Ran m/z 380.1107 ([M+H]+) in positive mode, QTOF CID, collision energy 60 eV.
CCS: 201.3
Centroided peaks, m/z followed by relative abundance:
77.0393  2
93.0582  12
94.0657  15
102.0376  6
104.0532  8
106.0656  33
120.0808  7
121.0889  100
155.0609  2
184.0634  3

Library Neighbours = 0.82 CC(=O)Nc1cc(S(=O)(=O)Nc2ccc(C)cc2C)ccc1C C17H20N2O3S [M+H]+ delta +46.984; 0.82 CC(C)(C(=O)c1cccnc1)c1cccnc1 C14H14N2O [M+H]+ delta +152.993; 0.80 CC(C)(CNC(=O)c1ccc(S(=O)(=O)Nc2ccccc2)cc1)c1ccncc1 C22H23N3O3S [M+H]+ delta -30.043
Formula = C17H21N3O3S2
Rdbe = 9
Smiles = CCc1cccc(NC(=O)c2cc(S(=O)(=O)N3CCSCC3)c[nH]2)c1
